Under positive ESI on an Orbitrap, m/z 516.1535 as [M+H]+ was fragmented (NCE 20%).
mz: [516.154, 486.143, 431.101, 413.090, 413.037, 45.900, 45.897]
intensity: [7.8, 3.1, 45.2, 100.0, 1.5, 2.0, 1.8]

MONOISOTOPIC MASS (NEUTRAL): 515.1450. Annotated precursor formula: C21H25F3N5O5S+. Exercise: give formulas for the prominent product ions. 486.143 C20H23F3N5O4S+; 413.090 C19H17N4O5S+. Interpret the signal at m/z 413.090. C19H17N4O5S+. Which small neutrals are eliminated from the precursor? CH2O (formaldehyde) to 486.143. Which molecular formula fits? C21H24F3N5O5S. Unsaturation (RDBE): 11. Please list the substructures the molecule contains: amide, alcohol, thiophene, pyrazole, pyrimidine, trifluoromethyl. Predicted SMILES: Cc1[nH]nc(C(F)(F)F)c1Cc1sc2c(c1C(=O)N1CC(C)(O)CO1)c(=O)n(C)c(=O)n2C(C)C.
